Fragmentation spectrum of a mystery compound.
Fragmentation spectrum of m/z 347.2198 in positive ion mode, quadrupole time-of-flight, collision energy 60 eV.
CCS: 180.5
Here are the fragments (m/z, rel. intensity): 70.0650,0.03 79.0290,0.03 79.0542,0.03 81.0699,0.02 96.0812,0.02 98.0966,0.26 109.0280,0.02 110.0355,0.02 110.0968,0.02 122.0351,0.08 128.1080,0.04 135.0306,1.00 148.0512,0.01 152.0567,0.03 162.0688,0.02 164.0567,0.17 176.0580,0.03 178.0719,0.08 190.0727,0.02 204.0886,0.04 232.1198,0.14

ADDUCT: [M+H]+
NEUTRAL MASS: 346.2117
PRECURSOR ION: C17H27N6O2+
FRAGMENTS: 232.1198 C11H14N5O+, 204.0886 C9H10N5O+, 178.0719 C7H8N5O+, 164.0567 C6H6N5O+, 135.0306 C5H3N4O+, 128.1080 C7H14NO+, 98.0966 C6H12N+, 70.0650 C4H8N+
FORMULA: C17H26N6O2
RDBE: 8
GROUPS: tertiary amine, aniline nitrogen, piperidine, morpholine, pyrazole, pyrimidine
SMILES: CC1CN(CC2CCN(c3nc(=O)c4cn[nH]c4[nH]3)CC2)CC(C)O1
